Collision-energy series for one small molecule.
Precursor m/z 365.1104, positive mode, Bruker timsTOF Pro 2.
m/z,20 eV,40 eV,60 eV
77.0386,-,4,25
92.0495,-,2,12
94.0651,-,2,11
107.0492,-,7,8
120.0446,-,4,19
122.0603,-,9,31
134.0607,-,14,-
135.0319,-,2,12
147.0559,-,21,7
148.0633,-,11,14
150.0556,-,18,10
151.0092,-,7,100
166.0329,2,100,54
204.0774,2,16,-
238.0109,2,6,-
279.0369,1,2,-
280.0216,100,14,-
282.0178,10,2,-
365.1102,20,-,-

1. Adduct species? [M+H]+
2. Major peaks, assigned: 280.0216 C11H10N3O2S2+, 122.0603 C7H8NO+, 120.0446 C7H6NO+, 94.0651 C6H8N+, 92.0495 C6H6N+, 77.0386 C6H5+
3. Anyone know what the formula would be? C16H20N4O2S2
4. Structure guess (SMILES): COc1ccccc1Nc1nnc(SCC(=O)NC2CCCC2)s1
